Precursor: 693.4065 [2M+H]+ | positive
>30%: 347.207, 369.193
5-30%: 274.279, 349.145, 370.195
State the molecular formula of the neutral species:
C18H26N4O3
Exercise: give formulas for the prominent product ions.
347.207 C18H27N4O3+
Assigned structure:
CCOCC(NC(=O)NCc1noc(-c2ccccc2C)n1)C(C)C
Instrument:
Bruker timsTOF Pro 2
Which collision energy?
20 eV
Collision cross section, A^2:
253.6
